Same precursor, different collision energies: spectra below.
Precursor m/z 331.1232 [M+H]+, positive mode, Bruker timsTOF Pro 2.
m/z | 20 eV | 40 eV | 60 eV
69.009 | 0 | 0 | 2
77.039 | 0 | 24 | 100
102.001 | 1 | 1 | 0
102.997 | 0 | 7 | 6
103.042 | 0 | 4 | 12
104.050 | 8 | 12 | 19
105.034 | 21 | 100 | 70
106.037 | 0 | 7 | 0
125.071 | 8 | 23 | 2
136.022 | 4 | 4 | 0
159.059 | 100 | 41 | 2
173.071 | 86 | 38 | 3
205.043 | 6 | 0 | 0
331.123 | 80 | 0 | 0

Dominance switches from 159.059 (C6H11N2OS+) to 77.039 (C6H5+) across the collision energy range.
For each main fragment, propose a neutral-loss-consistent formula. 173.071 C10H9N2O+, 159.059 C6H11N2OS+, 125.071 C6H9N2O+, 77.039 C6H5+. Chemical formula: C16H18N4O2S. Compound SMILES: c1ccccc1-c1nc(C(C)Sc2nnc(C(C)(C)C)o2)no1. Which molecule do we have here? 3-{1-[(5-tert-butyl-1,3,4-oxadiazol-2-yl)sulfanyl]ethyl}-5-phenyl-1,2,4-oxadiazole.
